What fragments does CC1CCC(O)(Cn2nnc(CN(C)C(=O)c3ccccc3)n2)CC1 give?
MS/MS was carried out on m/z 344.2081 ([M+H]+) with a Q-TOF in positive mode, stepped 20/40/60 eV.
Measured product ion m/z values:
x = [77.0390,105.0341,109.1016,218.1045,326.1984,344.2091];
abundance = [29,100,4,52,17,17];
Collision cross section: 188.4
